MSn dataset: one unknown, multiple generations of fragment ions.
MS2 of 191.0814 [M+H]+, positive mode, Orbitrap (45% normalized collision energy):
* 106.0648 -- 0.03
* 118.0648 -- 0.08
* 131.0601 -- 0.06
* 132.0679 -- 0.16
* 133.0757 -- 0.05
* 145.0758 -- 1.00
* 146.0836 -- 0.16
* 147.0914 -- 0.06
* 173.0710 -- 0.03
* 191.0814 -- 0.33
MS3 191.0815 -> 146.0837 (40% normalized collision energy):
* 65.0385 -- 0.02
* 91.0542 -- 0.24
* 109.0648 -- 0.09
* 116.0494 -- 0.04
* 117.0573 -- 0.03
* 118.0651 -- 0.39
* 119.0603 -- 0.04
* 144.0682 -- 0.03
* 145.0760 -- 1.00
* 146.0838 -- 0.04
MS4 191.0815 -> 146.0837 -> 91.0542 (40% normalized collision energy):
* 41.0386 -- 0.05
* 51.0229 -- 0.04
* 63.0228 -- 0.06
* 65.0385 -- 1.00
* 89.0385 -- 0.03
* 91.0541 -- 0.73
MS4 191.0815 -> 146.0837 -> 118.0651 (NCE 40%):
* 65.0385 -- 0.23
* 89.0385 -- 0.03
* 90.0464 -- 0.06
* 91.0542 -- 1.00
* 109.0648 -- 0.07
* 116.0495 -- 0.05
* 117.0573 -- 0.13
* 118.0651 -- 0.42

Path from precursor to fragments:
C10H11N2O2+ -(CHO2)-> C9H10N2+ -(CH2N)-> C8H8N+
Neutral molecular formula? C10H10N2O2. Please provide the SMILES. Cc1ccc2c(c1)ncn2CC(=O)O.
